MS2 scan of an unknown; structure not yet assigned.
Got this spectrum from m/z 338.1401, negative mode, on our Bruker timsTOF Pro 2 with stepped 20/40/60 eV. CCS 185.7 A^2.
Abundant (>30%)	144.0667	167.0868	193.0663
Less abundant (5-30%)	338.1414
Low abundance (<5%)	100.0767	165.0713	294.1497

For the [M-H]- case the neutral comes to 338.1401 + 1.0073 = 339.1474 Da.
Searched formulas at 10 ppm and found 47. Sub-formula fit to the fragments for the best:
C20H21NO4 +0.9 ppm, 100%
C10H19F2N7O4 +2.1 ppm, 100%
C12H25N3O6S +2.9 ppm, 100%
C13H18FN7O3 +5.5 ppm, 100%
Candidate C20H21NO4 preferred (+0.9 ppm, RDBE 11); candidates such as C10H19F2N7O4 achieve the same coverage only with more heteroatom kinds.
Assigned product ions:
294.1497 C19H20NO2-, loss of carbon dioxide (CO2)
193.0663 C14H9O-, loss of C6H11NO3
167.0868 C13H11-, loss of C7H9NO4
144.0667 C6H10NO3-, loss of C14H10O
Suggested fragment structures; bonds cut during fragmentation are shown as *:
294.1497 *CC1CN(C(=O)Cc2ccc(-c3ccccc3)cc2)CCO1
193.0663 *C(=O)Cc1ccc(-c2ccccc2)cc1
167.0868 *Cc1ccc(-c2ccccc2)cc1
144.0667 *N1CCOC(CC(=O)O)C1
The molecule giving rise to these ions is O=C(O)CC1CN(C(=O)Cc2ccc(-c3ccccc3)cc2)CCO1 (C20H21NO4).
